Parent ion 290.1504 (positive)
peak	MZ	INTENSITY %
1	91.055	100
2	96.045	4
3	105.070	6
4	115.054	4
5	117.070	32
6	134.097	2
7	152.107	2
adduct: [M+H]+
formula: C15H19N3O3
smiles: o1nc(C)cc1CNC(=O)NC(CO)Cc1ccccc1
instrument: Bruker timsTOF Pro 2
collision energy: 40 eV
ccs: 167.1
